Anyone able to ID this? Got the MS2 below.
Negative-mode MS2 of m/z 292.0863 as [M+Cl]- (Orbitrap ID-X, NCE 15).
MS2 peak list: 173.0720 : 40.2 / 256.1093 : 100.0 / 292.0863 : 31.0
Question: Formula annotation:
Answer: C14H15N3O2
Question: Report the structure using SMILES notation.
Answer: Cn1c(=O)ccc2ccc(NC(=O)NC3CC3)cc21
